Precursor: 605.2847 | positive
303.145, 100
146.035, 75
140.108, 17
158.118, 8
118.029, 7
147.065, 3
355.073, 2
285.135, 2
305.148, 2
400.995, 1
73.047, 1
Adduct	[2M+H]+
Neutral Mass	302.1379
Formula	C15H18N4O3
Precursor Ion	C30H37N8O6+
Fragments	303.145 C15H19N4O3+, 158.118 C8H16NO2+, 146.035 C7H4N3O+, 140.108 C8H14NO+
Smiles	C(=O)(c1ccc2[nH]nnc2c1)N1CCCCC1CCC(=O)O
Instrument	Bruker timsTOF Pro 2
Collision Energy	20/40/60 eV combined
Ccs	232.6
